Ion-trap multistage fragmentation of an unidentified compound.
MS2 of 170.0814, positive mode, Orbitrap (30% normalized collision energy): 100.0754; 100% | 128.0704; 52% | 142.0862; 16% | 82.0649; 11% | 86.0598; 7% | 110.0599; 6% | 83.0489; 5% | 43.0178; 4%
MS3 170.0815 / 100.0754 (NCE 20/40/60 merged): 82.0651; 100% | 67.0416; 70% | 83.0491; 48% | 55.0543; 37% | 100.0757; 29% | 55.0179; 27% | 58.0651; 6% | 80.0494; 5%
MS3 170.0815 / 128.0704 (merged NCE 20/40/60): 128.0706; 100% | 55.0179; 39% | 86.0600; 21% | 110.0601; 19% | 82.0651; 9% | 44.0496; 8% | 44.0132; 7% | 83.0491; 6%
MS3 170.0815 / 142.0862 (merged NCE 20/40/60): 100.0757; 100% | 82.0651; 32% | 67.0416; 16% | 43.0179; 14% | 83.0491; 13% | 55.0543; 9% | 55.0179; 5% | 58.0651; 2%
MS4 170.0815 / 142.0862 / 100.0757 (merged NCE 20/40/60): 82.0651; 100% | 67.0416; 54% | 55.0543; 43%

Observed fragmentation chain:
C8H12NO3+, minus C3H2O2 gives C5H10NO+
C8H12NO3+, minus C2H2O gives C6H10NO2+
C8H12NO3+, minus CO gives C7H12NO2+, minus C2H2O gives C5H10NO+
Q: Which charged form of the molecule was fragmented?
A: [M+H-H2O]+
Q: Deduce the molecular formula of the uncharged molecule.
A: C8H13NO4
Q: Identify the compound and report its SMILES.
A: CC(=O)NC(C)C(=O)CCC(=O)O
Q: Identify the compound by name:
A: Alaremycin 2
